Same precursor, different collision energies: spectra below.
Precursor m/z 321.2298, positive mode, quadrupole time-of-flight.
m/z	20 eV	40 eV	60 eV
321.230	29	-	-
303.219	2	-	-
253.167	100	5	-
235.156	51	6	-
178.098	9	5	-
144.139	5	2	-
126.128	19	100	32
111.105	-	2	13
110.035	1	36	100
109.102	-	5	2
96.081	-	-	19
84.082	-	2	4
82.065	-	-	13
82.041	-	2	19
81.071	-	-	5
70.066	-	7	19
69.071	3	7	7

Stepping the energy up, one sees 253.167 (C12H21N4O2+) lose its lead to 110.035 (C4H4N3O+).
Fragmented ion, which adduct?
[M+H]+
Which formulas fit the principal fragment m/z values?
253.167 C12H21N4O2+; 235.156 C12H19N4O+; 126.128 C8H16N+; 111.105 C7H13N+; 110.035 C4H4N3O+; 96.081 C6H10N+; 82.065 C5H8N+; 82.041 C3H4N3+
Write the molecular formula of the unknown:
C17H28N4O2
Resolved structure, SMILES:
C(=O)(Nc1cnn(C(C)C2CC2)c1)N1CC(C)(C)OC(C)(C)C1
